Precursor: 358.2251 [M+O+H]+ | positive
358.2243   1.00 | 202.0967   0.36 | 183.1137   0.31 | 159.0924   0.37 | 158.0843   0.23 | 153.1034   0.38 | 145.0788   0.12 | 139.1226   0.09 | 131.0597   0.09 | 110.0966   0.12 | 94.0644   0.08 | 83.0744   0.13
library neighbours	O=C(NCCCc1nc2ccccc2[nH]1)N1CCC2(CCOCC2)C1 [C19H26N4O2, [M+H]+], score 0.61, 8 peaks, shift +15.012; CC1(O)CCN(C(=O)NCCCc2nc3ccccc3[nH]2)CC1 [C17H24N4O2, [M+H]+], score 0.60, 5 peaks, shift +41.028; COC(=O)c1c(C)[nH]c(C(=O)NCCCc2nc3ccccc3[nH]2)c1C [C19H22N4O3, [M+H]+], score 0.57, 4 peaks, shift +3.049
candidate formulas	C19H27N5O (+4.0 ppm), C14H33FN3O3P (-4.2 ppm), C15H33ClFN3O2 (-4.8 ppm), C19H35NS2 (+5.3 ppm), C18H31NO5 (+7.9 ppm); 16 CHNOPSFCl formulas within 10 ppm
formula	C19H27N5O
groups	tertiary amine; urea; benzene ring; pyrrolidine; pyrazole
smiles	CN1CCC2(CCN(C(=O)NCCc3nn(C)c4ccccc34)C2)C1
name	7-methyl-N-[2-(1-methyl-1H-indazol-3-yl)ethyl]-2,7-diazaspiro[4.4]nonane-2-carboxamide
instrument	Bruker timsTOF Pro 2
collision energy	20/40/60 eV combined
